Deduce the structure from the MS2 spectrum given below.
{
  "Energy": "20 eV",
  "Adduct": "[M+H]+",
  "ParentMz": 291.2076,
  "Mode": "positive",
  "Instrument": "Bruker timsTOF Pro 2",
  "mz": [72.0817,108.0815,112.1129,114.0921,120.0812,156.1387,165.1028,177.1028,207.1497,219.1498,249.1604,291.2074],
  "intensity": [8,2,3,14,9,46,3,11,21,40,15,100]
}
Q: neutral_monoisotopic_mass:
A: 290.1994
Q: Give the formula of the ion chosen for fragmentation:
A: C17H27N2O2+
Q: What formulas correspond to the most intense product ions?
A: 249.1604 C14H21N2O2+; 219.1498 C13H19N2O+; 207.1497 C12H19N2O+; 177.1028 C10H13N2O+; 156.1387 C9H18NO+; 120.0812 C8H10N+; 114.0921 C6H12NO+; 72.0817 C4H10N+
Q: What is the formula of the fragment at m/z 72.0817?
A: C4H10N+
Q: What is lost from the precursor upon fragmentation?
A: C3H6 (propene) to 249.1604
Q: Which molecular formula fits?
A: C17H26N2O2
Q: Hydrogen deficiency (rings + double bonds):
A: 6
Q: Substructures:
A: amide, tertiary amine, benzene ring
Q: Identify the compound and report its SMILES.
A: Cc1ccc(NC(=O)CN(C(C)C)C2CCOCC2)cc1
